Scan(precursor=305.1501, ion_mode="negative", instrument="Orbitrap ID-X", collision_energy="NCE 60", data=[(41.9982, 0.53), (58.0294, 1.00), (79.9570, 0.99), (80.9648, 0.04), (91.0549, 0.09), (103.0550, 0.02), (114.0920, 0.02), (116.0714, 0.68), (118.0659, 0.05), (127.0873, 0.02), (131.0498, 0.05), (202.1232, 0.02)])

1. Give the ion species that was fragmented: [M-H]-
2. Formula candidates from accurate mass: C10H23N6O3P (+1.5 ppm), C16H22N2O4 (-1.9 ppm), C16H28ClFS (-3.4 ppm), C7H21F3N8S (+3.8 ppm), C9H22N8O2S (-4.1 ppm); 12 CHNOPSFCl formulas within 5 ppm
3. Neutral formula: C16H22N2O4
4. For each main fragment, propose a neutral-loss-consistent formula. 116.0714 C5H10NO2-, 58.0294 C2H4NO-, 41.9982 CNO-
5. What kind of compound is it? Amino acids, peptides, and analogues
6. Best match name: acetyl-phenylalanylvaline
7. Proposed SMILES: CC(=O)NC(Cc1ccccc1)C(=O)NC(C(=O)O)C(C)C
